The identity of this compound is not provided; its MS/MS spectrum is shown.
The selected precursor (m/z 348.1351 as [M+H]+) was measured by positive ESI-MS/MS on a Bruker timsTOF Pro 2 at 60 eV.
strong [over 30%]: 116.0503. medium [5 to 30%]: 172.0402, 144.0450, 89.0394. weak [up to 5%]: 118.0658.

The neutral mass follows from [M+H]+ as 348.1351 - 1.0073 = 347.1278 Da.
Filtering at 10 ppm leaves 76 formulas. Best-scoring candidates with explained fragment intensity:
C13H17N9OS +0.4 ppm, 100%
C17H18FN3O4 -0.9 ppm, 100%
C20H17N3O3 +2.4 ppm, 100%
Parsimony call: C20H17N3O3 (+2.4 ppm, RDBE 14) beats C13H17N9OS, which covers the fragments equally but needs more heteroatom kinds.
With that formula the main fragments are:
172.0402 C10H6NO2+, loss of C10H12N2O
144.0450 C9H6NO+, loss of C11H12N2O2
118.0658 C8H8N+, loss of C12H10N2O3
116.0503 C8H6N+, loss of C12H12N2O3
89.0394 C7H5+, loss of C13H13N3O3
Interpreted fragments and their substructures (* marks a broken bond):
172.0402 *C(=O)c1coc(-c2ccccc2)n1
144.0450 *c1coc(-c2ccccc2)n1
118.0658 *C1Cc2ccccc2N1*
116.0503 *C1Cc2ccccc2N1*
We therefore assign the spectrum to CNC(=O)C1Cc2ccccc2N1C(=O)c1coc(-c2ccccc2)n1, a compound of formula C20H17N3O3.
